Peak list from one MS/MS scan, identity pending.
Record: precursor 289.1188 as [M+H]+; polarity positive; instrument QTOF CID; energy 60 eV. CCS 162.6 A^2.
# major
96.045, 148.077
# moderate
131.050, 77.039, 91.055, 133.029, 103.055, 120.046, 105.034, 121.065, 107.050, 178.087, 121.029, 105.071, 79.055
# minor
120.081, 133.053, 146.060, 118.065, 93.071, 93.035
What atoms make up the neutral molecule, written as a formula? C15H16N2O4
Best-matching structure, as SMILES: Cc1cnc(CN2CCOc3ccccc3C2C(=O)O)o1
Best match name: 4-[(5-methyl-1,3-oxazol-2-yl)methyl]-2,3,4,5-tetrahydro-1,4-benzoxazepine-5-carboxylic acid
